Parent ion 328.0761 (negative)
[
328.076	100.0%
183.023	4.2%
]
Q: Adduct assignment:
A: [M-H]-
Q: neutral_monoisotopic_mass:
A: 329.0834
Q: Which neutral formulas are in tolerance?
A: C16H15N3O3S (-0.1 ppm), C14H17F2N3S2 (+0.5 ppm), C9H9F6N7 (+3.1 ppm), C9H18ClFN5O3P (+4.2 ppm), C9H12FN9O2S (+4.6 ppm); 34 CHNOPSFCl formulas within 5 ppm
Q: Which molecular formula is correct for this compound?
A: C16H15N3O3S
Q: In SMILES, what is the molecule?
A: Cc1nn(-c2ccc(NS(C)(=O)=O)cc2)c(=O)c2ccccc12
Q: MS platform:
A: Orbitrap ID-X
Q: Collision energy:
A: 20% (normalized)
